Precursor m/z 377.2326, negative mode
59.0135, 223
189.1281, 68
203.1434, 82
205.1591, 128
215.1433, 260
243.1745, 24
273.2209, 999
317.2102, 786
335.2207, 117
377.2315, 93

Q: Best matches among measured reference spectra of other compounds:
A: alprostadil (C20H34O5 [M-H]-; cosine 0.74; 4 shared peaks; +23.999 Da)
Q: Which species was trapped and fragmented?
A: [M-H]-
Q: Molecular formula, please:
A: C22H34O5
Q: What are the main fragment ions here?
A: 335.2207 C20H31O4-; 317.2102 C20H29O3-; 273.2209 C19H29O-; 215.1433 C15H19O-; 205.1591 C14H21O-; 203.1434 C14H19O-; 189.1281 C13H17O-; 59.0135 C2H3O2-
Q: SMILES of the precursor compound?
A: CC(=O)OC1C(=O)C(C)=C(CCC(C)CC(=O)O)C2(C)CCCC(C)(C)C12
Q: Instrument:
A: Orbitrap ID-X, MSn scans merged into one pseudo-MS2
Q: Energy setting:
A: stepped or merged NCE 20/30/40/60
